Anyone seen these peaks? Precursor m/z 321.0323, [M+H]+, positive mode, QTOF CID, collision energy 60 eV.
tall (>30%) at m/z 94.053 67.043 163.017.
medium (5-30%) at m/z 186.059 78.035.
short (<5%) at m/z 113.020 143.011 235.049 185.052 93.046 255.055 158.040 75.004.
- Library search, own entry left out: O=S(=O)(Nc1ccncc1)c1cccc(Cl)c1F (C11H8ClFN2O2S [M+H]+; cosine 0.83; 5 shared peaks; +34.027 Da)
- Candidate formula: C12H8F4N2O2S
- PRECURSOR_FORMULA: C12H9F4N2O2S+
- For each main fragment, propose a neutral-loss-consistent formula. 163.017 C7H3F4+; 143.011 C7H2F3+
- Unsaturation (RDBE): 8
- Suggested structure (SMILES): c1ccc(NS(=O)(=O)c2ccc(F)c(C(F)(F)F)c2)nc1
- Name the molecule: 4-fluoro-N-(pyridin-2-yl)-3-(trifluoromethyl)benzene-1-sulfonamide
